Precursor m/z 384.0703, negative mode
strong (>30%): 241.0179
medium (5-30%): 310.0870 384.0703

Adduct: [M-H]-
Neutral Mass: 385.0780
Candidate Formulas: C16H15N7OS2 (-1.0 ppm), C13H19ClF2N3O4P (+1.6 ppm), C10H20ClF4N5S2 (-2.3 ppm), C18H10F3N5O2 (-2.8 ppm); 81 CHNOPSFCl formulas within 5 ppm
Formula: C16H15N7OS2
Smiles: CC(C)c1nnc(NC(=O)CSc2nnc3c(n2)[nH]c2ccccc23)s1
Instrument: Orbitrap ID-X
Collision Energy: NCE 15
